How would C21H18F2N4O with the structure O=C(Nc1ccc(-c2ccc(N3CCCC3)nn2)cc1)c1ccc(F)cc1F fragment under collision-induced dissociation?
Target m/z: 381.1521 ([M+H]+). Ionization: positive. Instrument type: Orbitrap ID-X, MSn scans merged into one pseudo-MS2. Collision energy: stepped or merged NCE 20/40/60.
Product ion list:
381.1516	100.0 [C21H19F2N4O+]
285.0837	8.7
242.1289	10.2
240.1371	5.4
173.0710	25.1
146.0599	16.7
141.0257	34.6
141.0145	78.7 [C7H3F2O+]
131.0302	12.3
113.0196	6.5 [C6H3F2+]
111.0239	4.5
95.0490	4.4
91.0541	6.6
79.0290	7.3 [C4H3N2+]
70.0648	4.6 [C4H8N+]
63.0228	53.2
